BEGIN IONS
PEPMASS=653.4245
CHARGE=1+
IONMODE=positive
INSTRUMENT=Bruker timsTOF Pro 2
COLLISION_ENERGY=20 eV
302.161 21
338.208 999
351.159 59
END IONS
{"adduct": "[2M+Na]+", "neutral_mass": "315.2171", "formula": "C16H25N7"}
